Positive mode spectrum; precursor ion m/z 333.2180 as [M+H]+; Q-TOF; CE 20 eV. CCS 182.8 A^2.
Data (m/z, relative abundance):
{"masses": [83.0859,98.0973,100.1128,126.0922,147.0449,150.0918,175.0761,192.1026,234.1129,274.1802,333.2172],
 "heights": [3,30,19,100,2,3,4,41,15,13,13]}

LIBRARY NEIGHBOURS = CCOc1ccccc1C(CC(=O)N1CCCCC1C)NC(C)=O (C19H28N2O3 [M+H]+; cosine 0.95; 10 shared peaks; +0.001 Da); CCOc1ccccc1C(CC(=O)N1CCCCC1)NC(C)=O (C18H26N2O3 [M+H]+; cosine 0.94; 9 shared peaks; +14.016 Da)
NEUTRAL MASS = 332.2100
FORMULA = C19H28N2O3
FRAGMENTS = 192.1026 C11H14NO2+, 126.0922 C7H12NO+, 98.0973 C6H12N+
RDBE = 7
SMILES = CCOc1ccccc1C(CC(=O)N1CCC(C)CC1)NC(C)=O
